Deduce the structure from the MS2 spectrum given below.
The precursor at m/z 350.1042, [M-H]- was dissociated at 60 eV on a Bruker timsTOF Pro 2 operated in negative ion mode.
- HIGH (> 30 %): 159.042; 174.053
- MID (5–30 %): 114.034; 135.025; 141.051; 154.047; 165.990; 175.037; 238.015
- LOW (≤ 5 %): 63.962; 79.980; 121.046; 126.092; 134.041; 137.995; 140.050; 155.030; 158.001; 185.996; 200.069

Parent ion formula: C15H19F3NO3S-. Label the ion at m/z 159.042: C8H6F3-. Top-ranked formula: C15H20F3NO3S. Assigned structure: Cc1ccc(S(=O)(=O)NC2CCC(CO)CC2)cc1C(F)(F)F.
